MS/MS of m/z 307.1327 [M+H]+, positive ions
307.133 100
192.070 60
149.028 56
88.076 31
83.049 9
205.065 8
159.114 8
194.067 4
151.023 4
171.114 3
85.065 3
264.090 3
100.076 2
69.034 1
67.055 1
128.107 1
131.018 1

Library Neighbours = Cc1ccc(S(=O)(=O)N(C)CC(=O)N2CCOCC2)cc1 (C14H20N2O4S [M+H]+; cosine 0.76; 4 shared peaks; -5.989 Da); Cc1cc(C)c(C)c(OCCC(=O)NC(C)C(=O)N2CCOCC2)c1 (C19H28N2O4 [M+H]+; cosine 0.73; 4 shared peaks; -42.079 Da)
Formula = C12H22N2O5S
Precursor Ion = C12H23N2O5S+
Fragments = 205.065 C7H13N2O3S+; 192.070 C7H14NO3S+; 159.114 C7H15N2O2+; 149.028 C5H9O3S+; 88.076 C4H10NO+; 85.065 C5H9O+; 83.049 C5H7O+
Smiles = C(C1CCOC1)S(=O)(=O)NC(C)C(=O)N1CCOCC1
Instrument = Bruker timsTOF Pro 2
Collision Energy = 20 eV
Ccs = 162.9
